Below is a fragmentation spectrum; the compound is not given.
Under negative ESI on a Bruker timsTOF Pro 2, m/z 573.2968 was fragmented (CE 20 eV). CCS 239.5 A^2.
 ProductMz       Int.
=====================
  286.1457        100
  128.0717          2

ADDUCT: [2M-H]-
FORMULA: C17H21NO3
GROUPS: carboxylic acid; amide; benzene ring
SMILES: C=CC(CC(=O)NC1CCCC1C(=O)O)c1ccccc1
